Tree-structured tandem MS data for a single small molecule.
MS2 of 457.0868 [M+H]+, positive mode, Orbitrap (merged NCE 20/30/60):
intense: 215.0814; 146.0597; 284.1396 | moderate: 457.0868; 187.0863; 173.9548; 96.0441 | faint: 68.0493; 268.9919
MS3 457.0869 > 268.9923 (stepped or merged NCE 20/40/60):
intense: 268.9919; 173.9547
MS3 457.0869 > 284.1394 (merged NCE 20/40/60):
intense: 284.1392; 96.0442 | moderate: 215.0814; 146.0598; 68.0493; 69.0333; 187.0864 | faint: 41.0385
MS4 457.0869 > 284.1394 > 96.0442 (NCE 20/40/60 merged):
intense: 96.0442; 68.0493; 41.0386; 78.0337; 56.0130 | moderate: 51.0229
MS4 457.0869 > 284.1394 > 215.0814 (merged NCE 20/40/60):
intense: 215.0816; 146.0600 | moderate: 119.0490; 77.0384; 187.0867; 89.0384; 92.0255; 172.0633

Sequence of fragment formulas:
C21H22BrN4O3+ -(C11H12N2O)-> C10H10BrN2O2+
C21H22BrN4O3+ -(C5H4BrNO)-> C16H18N3O2+ -(C11H12N2O)-> C5H6NO+
C21H22BrN4O3+ -(C5H4BrNO)-> C16H18N3O2+ -(C4H7N)-> C12H11N2O2+
Best-fit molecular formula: C21H21BrN4O3
2D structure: c1ccc(OC)cc1-c1cc(C(=O)N2CCC(Oc3ncccc3Br)C2)n(C)n1
